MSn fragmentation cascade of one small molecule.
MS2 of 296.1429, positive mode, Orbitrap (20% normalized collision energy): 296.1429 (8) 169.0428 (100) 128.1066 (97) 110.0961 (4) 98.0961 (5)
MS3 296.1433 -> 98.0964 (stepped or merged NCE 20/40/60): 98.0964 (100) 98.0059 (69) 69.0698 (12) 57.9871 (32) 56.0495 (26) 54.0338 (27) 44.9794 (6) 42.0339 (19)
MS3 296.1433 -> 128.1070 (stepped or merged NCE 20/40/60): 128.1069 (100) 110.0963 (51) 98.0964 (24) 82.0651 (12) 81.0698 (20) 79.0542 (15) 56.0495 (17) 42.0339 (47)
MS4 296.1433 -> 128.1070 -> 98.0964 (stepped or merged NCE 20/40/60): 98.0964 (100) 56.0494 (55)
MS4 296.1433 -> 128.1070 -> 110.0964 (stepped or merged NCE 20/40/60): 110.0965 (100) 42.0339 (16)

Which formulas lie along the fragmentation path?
C14H22N3O2S+ -(C8H10N2O2S)-> C6H12N+
C14H22N3O2S+ -(C7H8N2OS)-> C7H14NO+ -(CH2O)-> C6H12N+
C14H22N3O2S+ -(C7H8N2OS)-> C7H14NO+ -(H2O)-> C7H12N+
What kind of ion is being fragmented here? [M+H]+. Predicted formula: C14H21N3O2S. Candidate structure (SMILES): CC(CNC(=O)N1CCC2(CCO2)CC1)c1nccs1.
